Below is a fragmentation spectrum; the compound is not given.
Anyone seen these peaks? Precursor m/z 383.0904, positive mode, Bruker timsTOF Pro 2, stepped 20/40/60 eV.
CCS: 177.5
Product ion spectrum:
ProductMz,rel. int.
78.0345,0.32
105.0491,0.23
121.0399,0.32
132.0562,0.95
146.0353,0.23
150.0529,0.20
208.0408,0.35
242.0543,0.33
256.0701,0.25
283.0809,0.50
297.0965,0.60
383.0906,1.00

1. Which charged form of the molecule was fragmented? [M+H]+
2. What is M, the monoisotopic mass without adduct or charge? 382.0824
3. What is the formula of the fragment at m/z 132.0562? C7H6N3+
4. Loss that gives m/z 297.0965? C2H2N2S
5. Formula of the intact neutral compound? C15H13F3N6OS
6. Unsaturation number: 11
7. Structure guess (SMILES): FC(F)(F)C1(c2nc(-c3cccnc3)no2)CCN(Cc2cnns2)C1
8. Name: 3-(5-{1-[(1,2,3-thiadiazol-5-yl)methyl]-3-(trifluoromethyl)pyrrolidin-3-yl}-1,2,4-oxadiazol-3-yl)pyridine
